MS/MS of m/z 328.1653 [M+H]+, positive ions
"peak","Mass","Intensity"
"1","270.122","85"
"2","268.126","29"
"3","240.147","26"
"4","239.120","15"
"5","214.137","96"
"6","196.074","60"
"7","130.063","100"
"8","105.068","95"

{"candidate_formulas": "C18H21N3O3 (-0.8 ppm), C9H23FN7O3P (-1.2 ppm), C16H18FN7 (-8.4 ppm); 36 CHNOPSFCl formulas within 10 ppm", "formula": "C18H21N3O3", "rdbe": "10", "groups": "amide; lactam; benzene ring; piperazine", "smiles": "CC(C)CC1C(=O)NCCN1C(=O)c1cccc(-c2cnco2)c1", "instrument": "Bruker timsTOF Pro 2", "collision_energy": "40 eV", "ccs": "180.7"}
